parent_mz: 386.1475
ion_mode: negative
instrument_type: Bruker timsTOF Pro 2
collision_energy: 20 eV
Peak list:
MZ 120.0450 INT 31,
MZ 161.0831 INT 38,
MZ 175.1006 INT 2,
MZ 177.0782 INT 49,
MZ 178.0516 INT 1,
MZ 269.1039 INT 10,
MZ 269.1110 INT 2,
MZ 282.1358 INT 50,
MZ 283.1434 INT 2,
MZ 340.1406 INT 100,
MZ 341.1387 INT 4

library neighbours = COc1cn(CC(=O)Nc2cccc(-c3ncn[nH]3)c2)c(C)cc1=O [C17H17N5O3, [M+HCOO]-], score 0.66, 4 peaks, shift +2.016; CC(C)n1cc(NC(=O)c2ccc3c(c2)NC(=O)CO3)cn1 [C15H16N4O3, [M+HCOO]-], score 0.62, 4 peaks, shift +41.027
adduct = [M+HCOO]-
neutral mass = 341.1488
candidate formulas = C9H21ClFN9O2 (+0.6 ppm), C17H19N5O3 (+1.5 ppm), C13H25ClFN3O4 (-7.2 ppm), C7H20ClF4N9 (+7.8 ppm); 44 CHNOPSFCl formulas within 10 ppm
formula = C17H19N5O3
neutral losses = CH2O2 (formic acid from the adduct) to 340.1406
rdbe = 11
groups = amide, benzene ring, pyrimidine
smiles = CCCc1cc(Oc2ccc(OCC(=O)NC)cc2)n2ncnc2n1
